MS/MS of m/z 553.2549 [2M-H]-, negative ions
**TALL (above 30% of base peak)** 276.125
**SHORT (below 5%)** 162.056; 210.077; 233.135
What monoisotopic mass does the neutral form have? 277.1314. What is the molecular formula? C15H19NO4. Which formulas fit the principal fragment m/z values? 276.125 C15H18NO4-. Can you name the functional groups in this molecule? carboxylic acid, imide. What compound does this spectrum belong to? 2-{3,5-dioxo-4-azatricyclo[5.2.1.0,2,6]dec-8-en-4-yl}-4-methylpentanoic acid. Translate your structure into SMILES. C(CC(C)C)(C(=O)O)N1C(=O)C2C3C=CC(C3)C2C1=O. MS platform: Bruker timsTOF Pro 2. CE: 20 eV. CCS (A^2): 228.5.
